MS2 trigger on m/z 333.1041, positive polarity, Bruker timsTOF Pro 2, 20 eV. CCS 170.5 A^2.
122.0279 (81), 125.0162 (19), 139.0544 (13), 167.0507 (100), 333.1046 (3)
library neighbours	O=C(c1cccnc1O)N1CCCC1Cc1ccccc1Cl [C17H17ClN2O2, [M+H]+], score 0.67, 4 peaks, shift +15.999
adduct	[M+H]+
formula	C14H21ClN2O3S
fragments	122.0279 C3H8NO2S+
groups	amide, sulfonamide, benzene ring, aryl chloride
smiles	CC(NS(C)(=O)=O)C(=O)NC(C)(C)Cc1ccccc1Cl
name	N-[1-(2-chlorophenyl)-2-methylpropan-2-yl]-2-methanesulfonamidopropanamide
